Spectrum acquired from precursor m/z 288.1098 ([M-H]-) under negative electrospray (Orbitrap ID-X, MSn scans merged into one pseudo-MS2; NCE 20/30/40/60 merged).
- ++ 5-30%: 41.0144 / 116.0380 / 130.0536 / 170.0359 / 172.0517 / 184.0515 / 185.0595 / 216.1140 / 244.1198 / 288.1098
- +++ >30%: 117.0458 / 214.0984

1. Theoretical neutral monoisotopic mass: 289.1175
2. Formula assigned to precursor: C13H14N5O3-
3. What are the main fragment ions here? 244.1198 C12H14N5O-
4. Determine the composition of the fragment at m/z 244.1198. C12H14N5O-
5. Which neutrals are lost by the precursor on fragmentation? CO2 (carbon dioxide) to 244.1198
6. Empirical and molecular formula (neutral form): C13H15N5O3
7. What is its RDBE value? 9
8. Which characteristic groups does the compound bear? carboxylic acid; amide; benzene ring
9. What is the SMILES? CCCN(CC(=O)O)C(=O)c1ccc(-n2cnnn2)cc1
